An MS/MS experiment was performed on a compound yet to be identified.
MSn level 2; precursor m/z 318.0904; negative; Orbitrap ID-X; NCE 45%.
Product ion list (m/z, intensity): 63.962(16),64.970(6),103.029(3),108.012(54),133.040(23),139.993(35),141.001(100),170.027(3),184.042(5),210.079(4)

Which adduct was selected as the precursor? [M-H]-
Identify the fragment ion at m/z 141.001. C6H5O2S-
Identify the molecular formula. C15H17N3O3S
Rings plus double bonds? 9
Functional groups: amide; sulfonamide; benzene ring; pyridine
Candidate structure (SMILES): c1cc(S(=O)(=O)N(C)C)ccc1C(=O)NCc1ccccn1
